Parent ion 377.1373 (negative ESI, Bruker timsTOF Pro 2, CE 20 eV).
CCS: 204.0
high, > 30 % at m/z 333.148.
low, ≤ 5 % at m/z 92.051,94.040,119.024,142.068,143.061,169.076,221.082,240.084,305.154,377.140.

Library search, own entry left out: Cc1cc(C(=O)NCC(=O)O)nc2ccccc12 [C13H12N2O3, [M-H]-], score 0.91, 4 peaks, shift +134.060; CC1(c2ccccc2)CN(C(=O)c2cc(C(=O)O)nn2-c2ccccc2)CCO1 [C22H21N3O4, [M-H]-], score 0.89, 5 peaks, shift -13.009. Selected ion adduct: [M-H]-. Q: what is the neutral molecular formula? C19H18N6O3. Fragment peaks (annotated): 333.148 C18H17N6O-; 305.154 C17H17N6-. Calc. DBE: 14. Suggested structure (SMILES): O=C(O)c1cc(C(=O)N2CCN(c3ncccn3)CC2)n(-c2ccccc2)n1.
